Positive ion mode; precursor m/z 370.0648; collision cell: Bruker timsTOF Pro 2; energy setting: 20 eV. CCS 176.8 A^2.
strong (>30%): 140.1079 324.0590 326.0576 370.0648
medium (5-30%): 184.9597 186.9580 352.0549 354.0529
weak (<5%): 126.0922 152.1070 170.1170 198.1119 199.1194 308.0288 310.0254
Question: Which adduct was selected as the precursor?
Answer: [M+H]+
Question: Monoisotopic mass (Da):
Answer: 369.0576
Question: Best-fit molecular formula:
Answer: C16H20BrNO4
Question: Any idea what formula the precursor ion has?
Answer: C16H21BrNO4+
Question: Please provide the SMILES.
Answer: O=C(O)CCC1CCCN(C(=O)COc2cccc(Br)c2)C1
